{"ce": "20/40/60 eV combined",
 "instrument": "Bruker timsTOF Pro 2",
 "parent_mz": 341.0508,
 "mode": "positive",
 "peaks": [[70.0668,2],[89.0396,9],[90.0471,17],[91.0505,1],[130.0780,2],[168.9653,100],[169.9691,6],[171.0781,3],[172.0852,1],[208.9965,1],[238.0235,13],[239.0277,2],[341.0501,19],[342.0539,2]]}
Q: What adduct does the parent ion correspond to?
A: [M+H]+
Q: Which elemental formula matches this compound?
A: C14H17BrN2O3
Q: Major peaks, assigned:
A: 238.0235 C11H13BrN+, 168.9653 C7H6Br+, 90.0471 C7H6+
Q: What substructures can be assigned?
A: carboxylic acid; amide; tertiary amine; benzene ring; aryl bromide
Q: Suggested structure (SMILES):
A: O=C(O)CNC(=O)CN(Cc1cccc(Br)c1)C1CC1
